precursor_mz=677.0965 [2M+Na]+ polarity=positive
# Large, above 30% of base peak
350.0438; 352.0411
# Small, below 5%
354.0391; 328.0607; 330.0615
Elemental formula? C14H15Cl2N3O2. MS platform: Bruker timsTOF Pro 2. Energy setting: 20 eV. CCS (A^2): 249.9.
